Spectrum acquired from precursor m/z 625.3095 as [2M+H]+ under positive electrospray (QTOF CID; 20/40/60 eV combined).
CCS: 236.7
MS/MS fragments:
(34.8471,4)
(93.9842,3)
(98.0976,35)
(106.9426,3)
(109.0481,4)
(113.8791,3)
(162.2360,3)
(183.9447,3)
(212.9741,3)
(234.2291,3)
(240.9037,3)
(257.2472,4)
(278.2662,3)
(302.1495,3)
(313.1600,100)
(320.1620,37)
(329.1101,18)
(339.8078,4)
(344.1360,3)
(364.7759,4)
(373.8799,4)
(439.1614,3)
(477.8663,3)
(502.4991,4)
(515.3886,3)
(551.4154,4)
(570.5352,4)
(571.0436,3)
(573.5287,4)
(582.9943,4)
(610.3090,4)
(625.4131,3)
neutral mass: 312.1508
formula: C15H24N2O3S
smiles: COCc1ccccc1CS(=O)(=O)NC1(CN)CCCC1
